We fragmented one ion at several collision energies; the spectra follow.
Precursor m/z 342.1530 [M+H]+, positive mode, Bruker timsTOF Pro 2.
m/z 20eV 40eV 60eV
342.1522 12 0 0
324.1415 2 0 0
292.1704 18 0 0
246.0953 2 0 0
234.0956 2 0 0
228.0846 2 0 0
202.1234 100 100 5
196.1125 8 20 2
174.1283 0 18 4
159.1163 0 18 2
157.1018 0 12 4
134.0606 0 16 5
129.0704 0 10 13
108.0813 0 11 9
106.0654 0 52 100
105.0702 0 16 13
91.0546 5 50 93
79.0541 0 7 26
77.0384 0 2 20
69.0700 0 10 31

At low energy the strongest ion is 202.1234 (C13H16NO+), but at high energy 106.0654 (C7H8N+) outgrows it.
{"fragments": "202.1234 C13H16NO+, 174.1283 C12H16N+, 134.0606 C8H8NO+, 108.0813 C7H10N+, 106.0654 C7H8N+, 91.0546 C7H7+, 79.0541 C6H7+, 77.0384 C6H5+", "formula": "C20H23NO2S", "smiles": "O=C(Nc1cccc(CS(=O)Cc2ccccc2)c1)C1CCCC1"}
